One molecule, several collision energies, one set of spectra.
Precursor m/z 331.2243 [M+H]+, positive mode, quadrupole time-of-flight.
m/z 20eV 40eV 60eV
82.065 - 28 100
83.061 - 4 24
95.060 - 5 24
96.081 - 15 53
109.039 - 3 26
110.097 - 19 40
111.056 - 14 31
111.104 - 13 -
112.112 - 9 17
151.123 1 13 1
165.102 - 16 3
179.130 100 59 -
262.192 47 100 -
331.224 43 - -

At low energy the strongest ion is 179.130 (C9H15N4+), but at high energy 82.065 (C5H8N+) outgrows it.
Write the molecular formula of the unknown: C17H26N6O. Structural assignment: Cn1nccc1C1OCCC1CN1CCC(Cn2ccnn2)CC1.
